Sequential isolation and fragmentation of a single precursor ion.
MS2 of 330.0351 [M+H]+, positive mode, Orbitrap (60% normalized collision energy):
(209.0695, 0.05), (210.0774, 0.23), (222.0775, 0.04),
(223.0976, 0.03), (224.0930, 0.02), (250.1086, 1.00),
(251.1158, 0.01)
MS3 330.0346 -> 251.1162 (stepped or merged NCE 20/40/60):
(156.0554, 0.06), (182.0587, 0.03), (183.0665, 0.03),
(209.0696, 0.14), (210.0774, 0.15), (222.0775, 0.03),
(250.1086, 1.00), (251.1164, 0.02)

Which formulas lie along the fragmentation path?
C14H13BrN5+ -(Br)-> C14H13N5+
1. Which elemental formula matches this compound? C14H12BrN5
2. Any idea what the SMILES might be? n1cn(C2CC2)c2ncnc(Nc3ccccc3Br)c12
